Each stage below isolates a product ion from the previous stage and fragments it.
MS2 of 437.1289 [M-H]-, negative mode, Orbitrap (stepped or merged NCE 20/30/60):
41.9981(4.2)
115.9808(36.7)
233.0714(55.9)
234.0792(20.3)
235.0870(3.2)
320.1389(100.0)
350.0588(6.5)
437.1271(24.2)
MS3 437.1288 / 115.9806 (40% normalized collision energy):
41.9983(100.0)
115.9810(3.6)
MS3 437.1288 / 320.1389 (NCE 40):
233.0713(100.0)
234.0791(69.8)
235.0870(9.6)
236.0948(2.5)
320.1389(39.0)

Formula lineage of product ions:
C22H21N4O4S-, minus C19H19N3O2 gives C3H2NO2S-
C22H21N4O4S-, minus C3H3NO2S gives C19H18N3O2-
Q: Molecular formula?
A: C22H22N4O4S
Q: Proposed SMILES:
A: c1[nH]c(C=C2C(=O)Nc3ccc(CN4C(=O)CSC4=O)cc32)cc1CN1CCOCC1
